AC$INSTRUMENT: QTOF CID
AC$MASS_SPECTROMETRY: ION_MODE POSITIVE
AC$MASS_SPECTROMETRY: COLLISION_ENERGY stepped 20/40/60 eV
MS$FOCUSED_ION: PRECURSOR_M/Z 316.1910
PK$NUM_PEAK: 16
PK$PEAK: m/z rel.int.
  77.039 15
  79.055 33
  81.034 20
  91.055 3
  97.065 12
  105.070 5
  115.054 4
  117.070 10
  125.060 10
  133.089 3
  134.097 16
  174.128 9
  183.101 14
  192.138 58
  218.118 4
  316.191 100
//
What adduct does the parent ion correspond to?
[M+H]+
Exact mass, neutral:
315.1834
Identify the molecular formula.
C19H25NO3
Assigned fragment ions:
192.138 C12H18NO+, 134.097 C9H12N+, 81.034 C5H5O+, 79.055 C6H7+, 77.039 C6H5+
Do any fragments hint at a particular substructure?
77.039 = phenyl
Structural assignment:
Cc1ccccc1C1CN(C(=O)C2CC3CCC2O3)C(C)CO1
